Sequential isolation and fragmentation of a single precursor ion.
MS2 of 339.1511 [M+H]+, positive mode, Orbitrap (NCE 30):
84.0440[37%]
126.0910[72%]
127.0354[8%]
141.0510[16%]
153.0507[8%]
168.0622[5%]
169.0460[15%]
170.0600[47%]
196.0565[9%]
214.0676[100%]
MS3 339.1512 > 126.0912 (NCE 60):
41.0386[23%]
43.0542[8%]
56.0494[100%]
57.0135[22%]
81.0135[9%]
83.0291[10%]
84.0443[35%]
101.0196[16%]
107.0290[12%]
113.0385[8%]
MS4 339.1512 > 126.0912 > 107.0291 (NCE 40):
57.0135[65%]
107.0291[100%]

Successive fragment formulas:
C17H21F2N2O3+ -(C10H9F2NO2)-> C7H12NO+
- Based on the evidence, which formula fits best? C17H20F2N2O3
- Structure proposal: N(C(=O)C1CCC(=O)N1C(C)C)C1(c2c(F)cccc2F)COC1
- Which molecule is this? (2S)-N-[3-(2,6-difluorophenyl)oxetan-3-yl]-5-oxo-1-(propan-2-yl)pyrrolidine-2-carboxamide
